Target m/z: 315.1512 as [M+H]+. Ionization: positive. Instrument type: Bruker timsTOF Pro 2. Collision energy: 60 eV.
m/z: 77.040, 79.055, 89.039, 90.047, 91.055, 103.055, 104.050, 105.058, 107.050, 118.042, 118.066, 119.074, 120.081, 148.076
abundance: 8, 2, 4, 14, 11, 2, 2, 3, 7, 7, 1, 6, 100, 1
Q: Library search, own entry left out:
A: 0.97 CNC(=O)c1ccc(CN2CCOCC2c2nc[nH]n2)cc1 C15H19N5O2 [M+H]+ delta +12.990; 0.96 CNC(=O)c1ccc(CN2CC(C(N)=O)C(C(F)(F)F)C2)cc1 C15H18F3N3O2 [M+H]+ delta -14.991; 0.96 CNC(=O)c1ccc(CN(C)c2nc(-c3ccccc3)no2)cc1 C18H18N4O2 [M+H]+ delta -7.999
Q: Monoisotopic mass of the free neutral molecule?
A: 314.1431
Q: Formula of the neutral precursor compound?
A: C18H19FN2O2
Q: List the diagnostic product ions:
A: 91.055 = benzyl/tropylium
Q: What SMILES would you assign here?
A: CNC(=O)c1ccc(CN2CCOc3cccc(F)c3C2)cc1
